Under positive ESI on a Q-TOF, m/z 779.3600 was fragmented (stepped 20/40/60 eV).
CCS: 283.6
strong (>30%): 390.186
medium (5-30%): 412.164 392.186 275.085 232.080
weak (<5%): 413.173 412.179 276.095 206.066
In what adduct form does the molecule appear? [2M+H]+. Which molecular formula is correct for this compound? C20H27N3O3S. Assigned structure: c1cc(-c2nc(C)c(C(C)NC(=O)N3CCC(C)(O)CC3)s2)ccc1OC. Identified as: 4-hydroxy-N-{1-[2-(4-methoxyphenyl)-4-methyl-1,3-thiazol-5-yl]ethyl}-4-methylpiperidine-1-carboxamide.
